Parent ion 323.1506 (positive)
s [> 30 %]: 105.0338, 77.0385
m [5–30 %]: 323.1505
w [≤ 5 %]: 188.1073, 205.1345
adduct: [M+H]+
neutral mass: 322.1430
formula: C18H18N4O2
smiles: N#Cc1c[nH]c(C(=O)NC2CCN(C(=O)c3ccccc3)CC2)c1
instrument: Bruker timsTOF Pro 2
collision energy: 20/40/60 eV combined
ccs: 188.6
